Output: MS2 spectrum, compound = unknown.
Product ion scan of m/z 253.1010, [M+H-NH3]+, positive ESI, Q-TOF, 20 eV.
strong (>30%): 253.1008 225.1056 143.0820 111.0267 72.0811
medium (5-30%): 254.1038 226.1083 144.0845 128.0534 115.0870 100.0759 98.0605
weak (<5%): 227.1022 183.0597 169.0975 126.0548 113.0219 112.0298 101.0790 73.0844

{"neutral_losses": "CO (carbon monoxide) to 225.1056", "formula": "C12H19N3O2S", "smiles": "c1ccc(CCNC(=O)NCC(C)(C)C(N)=O)s1", "name": "2,2-dimethyl-3-({[2-(thiophen-2-yl)ethyl]carbamoyl}amino)propanamide"}
